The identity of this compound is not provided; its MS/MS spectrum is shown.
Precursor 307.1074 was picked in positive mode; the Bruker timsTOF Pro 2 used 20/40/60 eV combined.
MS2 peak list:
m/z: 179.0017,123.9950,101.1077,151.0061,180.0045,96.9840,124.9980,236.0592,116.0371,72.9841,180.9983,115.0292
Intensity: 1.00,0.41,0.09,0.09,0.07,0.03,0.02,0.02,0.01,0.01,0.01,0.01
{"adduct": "[M+H]+", "formula": "C13H15ClN6O", "smiles": "O=C(c1ccc(-n2cnnn2)cc1Cl)N1CCCNCC1"}
